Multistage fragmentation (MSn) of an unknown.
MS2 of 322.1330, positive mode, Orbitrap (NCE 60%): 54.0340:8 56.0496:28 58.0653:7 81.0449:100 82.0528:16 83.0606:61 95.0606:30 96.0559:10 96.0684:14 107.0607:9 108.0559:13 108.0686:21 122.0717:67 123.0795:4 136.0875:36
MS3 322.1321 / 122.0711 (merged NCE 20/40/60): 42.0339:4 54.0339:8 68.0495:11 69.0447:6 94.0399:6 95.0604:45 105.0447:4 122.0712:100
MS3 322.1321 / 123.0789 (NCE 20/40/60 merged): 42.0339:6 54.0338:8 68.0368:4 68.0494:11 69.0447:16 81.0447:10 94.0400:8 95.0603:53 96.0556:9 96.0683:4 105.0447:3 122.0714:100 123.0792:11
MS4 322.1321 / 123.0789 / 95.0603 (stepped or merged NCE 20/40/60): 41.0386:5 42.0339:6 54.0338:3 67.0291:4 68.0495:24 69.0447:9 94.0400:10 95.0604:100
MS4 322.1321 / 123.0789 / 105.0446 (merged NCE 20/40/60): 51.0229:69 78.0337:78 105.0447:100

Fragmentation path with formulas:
C16H21ClN3O2+, minus C10H13ClO2 gives C6H8N3+
C16H21ClN3O2+, minus C10H12ClO2 gives C6H9N3+, minus CH2N gives C5H7N2+
C16H21ClN3O2+, minus C10H12ClO2 gives C6H9N3+, minus H4N gives C6H5N2+
ADDUCT: [M+H]+
FORMULA: C16H20ClN3O2
SMILES: Cc1ccc(Cl)c(OCC(O)CN2CCn3cncc3C2)c1
